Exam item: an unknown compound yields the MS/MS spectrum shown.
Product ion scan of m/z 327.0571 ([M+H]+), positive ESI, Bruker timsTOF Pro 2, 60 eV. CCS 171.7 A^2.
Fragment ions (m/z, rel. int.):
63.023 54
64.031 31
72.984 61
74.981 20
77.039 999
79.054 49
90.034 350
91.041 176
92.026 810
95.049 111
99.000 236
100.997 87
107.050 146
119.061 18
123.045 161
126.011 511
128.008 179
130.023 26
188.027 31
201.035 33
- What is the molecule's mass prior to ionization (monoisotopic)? 326.0492
- Determine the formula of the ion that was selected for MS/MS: C14H16ClN2O3S+
- Diagnostic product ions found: 77.039 = phenyl
- Molecular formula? C14H15ClN2O3S
- Structural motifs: methoxy; sulfonamide; benzene ring; pyridine; aryl chloride
- Annotation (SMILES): COc1ccc(S(=O)(=O)N(C)Cc2ccc(Cl)cn2)cc1
